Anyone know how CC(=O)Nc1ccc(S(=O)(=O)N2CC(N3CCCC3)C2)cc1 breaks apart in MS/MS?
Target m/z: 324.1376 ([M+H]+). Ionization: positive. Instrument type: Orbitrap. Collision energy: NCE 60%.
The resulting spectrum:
• 56.049	0.086 [C3H6N+]
• 65.038	0.420 [C5H5+]
• 69.057	0.068 [C4H7N+]
• 84.080	0.501 [C5H10N+]
• 92.049	0.065 [C6H6N+]
• 93.033	0.348
• 96.080	0.059 [C6H10N+]
• 97.088	0.108 [C6H11N+]
• 98.096	0.325 [C6H12N+]
• 108.044	0.481
• 109.076	0.048 [C6H9N2+]
• 110.096	0.659 [C7H12N+]
• 134.060	1.000 [C8H8NO+]
• 156.011	0.064 [C6H6NO2S+]
• 162.066	0.061
• 198.022	0.123 [C8H8NO3S+]
